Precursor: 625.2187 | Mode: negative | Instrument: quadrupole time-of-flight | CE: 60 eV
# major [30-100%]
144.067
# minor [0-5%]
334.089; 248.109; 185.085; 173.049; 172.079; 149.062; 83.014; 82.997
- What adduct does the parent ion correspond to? [2M-H]-
- Top-ranked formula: C15H17F2NO4
- Notes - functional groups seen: carboxylic acid, amide, benzene ring, morpholine, aryl fluoride
- SMILES: O=C(O)CC1COCCN1C(=O)CCc1cccc(F)c1F
